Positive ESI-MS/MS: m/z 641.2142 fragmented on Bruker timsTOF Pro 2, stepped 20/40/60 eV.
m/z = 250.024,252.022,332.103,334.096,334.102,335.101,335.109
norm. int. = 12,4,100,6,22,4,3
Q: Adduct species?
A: [2M+Na]+
Q: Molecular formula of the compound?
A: C16H20ClNO3
Q: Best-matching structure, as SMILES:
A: O=C(CCNC(=O)c1ccc(Cl)cc1)OC1CCCCC1
Q: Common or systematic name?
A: cyclohexyl 3-[(4-chlorophenyl)formamido]propanoate
